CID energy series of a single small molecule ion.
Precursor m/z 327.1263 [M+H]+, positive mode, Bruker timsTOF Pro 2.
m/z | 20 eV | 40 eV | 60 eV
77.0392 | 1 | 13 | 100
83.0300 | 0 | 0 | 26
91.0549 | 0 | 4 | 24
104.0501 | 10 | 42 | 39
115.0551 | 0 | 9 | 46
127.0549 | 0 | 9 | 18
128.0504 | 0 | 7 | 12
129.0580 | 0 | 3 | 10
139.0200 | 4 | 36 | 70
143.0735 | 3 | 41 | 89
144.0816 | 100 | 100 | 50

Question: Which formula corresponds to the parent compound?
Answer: C17H15FN4O2
Question: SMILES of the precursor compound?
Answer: CC(NC(=O)c1ccc(O)cc1F)c1cn(-c2ccccc2)nn1
Question: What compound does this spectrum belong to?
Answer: 2-fluoro-4-hydroxy-N-[1-(1-phenyl-1H-1,2,3-triazol-4-yl)ethyl]benzamide
